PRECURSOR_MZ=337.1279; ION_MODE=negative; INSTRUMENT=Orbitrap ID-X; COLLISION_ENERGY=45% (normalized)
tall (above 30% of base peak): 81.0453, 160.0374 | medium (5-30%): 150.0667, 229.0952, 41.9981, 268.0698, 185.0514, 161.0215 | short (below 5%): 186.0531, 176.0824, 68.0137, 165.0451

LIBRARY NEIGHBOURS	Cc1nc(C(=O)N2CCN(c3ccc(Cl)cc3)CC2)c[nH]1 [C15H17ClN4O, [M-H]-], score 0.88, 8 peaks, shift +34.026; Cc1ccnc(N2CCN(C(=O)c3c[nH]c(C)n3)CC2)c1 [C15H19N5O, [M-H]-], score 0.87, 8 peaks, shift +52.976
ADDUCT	[M-H]-
CANDIDATE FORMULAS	C16H17F3N4O (-0.8 ppm), C12H23ClN4O5 (-1.5 ppm), C11H15FN10O2 (-3.5 ppm); 29 CHNOPSFCl formulas within 5 ppm
FORMULA	C16H17F3N4O
SMILES	Cc1ncc(C(=O)N2CCN(c3cccc(C(F)(F)F)c3)CC2)[nH]1
